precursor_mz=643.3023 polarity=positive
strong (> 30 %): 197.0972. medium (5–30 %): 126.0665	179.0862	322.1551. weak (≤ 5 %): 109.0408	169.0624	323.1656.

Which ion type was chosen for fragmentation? [2M+H]+
What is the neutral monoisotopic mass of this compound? 321.1477
Top-ranked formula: C19H19N3O2
Structure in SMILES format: O=C(Cc1ccn[nH]1)NC1CCCOc2c1ccc1ccccc21
Instrument: Bruker timsTOF Pro 2
Collision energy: 20/40/60 eV combined
Collision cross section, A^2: 243.5
